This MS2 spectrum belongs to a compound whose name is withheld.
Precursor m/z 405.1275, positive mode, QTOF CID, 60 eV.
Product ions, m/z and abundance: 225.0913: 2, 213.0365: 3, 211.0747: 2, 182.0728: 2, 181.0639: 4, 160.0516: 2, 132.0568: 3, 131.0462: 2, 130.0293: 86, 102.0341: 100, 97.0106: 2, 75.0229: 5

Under [M+H]+, neutral M equals 405.1275 - 1.0073 = 404.1202 Da.
189 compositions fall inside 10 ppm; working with C23H20N2O3S (+1.9 ppm; RDBE 15).
What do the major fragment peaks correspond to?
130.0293 C8H4NO+, loss of C15H17NO2S
102.0341 C7H4N+, loss of C16H17NO3S
75.0229 C6H3+, loss of C17H18N2O3S
Q: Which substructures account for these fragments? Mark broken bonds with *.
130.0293 *C(=O)c1ccc(C#N)cc1
102.0341 *c1ccc(C#N)cc1
75.0229 *c1ccc(*)cc1
Taken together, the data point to COc1cc2c(cc1OC)C(c1cccs1)N(C(=O)c1ccc(C#N)cc1)CC2 (C23H20N2O3S).
